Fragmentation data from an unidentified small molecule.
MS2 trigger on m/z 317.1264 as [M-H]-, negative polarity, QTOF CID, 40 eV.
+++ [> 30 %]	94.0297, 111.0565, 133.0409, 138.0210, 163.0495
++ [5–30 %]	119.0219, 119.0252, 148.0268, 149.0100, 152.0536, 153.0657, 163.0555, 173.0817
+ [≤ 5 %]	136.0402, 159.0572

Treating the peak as [M-H]- leaves a neutral of 317.1264 + 1.0073 = 318.1337 Da.
Tolerance 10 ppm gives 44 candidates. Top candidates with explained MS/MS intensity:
C12H19FN4O5 -0.9 ppm, 98%
C15H18N4O4 +2.7 ppm, 100%
C9H19N8O3P +6.0 ppm, 100%
C12H22N4O4S -7.9 ppm, 97%
C10H16F2N8O2 -8.6 ppm, 97%
Candidate C15H18N4O4 preferred (+2.7 ppm, RDBE 9); candidates such as C9H19N8O3P achieve the same coverage only with more heteroatom kinds.
Peak-by-peak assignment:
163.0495 C8H7N2O2-, loss of C7H10N2O2
153.0657 C7H9N2O2-, loss of C8H8N2O2
148.0268 C7H4N2O2-, loss of C8H13N2O2
136.0402 C7H6NO2-, loss of C8H11N3O2
133.0409 C7H5N2O-, loss of C8H12N2O3
119.0252 C6H3N2O-, loss of C9H14N2O3
111.0565 C5H7N2O-, loss of C10H10N2O3
94.0297 C5H4NO-, loss of C10H13N3O3
Here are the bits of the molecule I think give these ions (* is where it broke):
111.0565 *c1nnc(C(C)C)o1
94.0297 *c1ncccc1O
Hit: 2-{2-[5-(propan-2-yl)-1,3,4-oxadiazol-2-yl]morpholine-4-carbonyl}pyridin-3-ol, C15H18N4O4, c1(C(=O)N2CCOC(c3nnc(C(C)C)o3)C2)ncccc1O
